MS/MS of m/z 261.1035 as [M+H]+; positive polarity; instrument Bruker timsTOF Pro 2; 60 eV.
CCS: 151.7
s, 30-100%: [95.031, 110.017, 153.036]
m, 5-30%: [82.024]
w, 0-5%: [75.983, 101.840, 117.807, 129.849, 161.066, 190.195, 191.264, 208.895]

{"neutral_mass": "260.0961", "precursor_ion": "C14H14FN2O2+", "fragments": "153.036 C8H6FO2+, 110.017 C6H3FO+, 95.031 C6H4F+", "formula": "C14H13FN2O2", "rdbe": "9", "groups": "amide; methoxy; benzene ring; pyridine; aryl fluoride", "smiles": "C(NC(=O)c1ccc(OC)cc1F)c1ccccn1"}
